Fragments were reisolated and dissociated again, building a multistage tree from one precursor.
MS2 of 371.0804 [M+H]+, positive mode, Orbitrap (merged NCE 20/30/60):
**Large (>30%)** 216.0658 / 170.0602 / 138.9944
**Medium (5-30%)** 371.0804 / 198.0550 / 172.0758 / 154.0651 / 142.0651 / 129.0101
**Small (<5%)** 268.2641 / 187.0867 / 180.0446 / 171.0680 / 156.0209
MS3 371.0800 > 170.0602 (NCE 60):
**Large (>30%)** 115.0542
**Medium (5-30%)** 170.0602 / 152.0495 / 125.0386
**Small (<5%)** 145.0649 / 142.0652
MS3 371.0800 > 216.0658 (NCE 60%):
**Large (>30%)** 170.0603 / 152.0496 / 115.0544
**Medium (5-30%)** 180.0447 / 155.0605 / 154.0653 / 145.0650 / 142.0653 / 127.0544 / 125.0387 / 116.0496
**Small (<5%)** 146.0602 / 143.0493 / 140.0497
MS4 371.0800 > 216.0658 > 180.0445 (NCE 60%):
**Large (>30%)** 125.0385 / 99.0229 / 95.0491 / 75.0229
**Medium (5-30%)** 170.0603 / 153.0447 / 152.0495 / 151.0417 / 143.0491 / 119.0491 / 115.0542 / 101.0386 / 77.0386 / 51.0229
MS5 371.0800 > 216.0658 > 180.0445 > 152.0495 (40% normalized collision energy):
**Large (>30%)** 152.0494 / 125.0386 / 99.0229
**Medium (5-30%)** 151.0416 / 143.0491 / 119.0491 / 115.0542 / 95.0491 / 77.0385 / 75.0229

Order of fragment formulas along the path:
C19H16ClN2O4+ -(C8H8ClNO3)-> C11H8NO+
C19H16ClN2O4+ -(C7H6ClNO)-> C12H10NO3+ -(H4O2)-> C12H6NO+ -(CO)-> C11H6N+
1. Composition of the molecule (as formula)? C19H15ClN2O4
2. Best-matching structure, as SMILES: O=C(NC(Cc1cc(=O)[nH]c2ccccc12)C(=O)O)c1ccc(Cl)cc1
3. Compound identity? rebamipide
